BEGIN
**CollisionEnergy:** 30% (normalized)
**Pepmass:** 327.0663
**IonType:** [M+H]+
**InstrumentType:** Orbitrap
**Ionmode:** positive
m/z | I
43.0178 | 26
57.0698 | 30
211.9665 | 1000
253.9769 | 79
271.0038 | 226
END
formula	C15H16Cl2N2O2
groups	amide, benzene ring, aryl chloride
smiles	Cc1onc(-c2c(Cl)cccc2Cl)c1C(=O)NC(C)(C)C
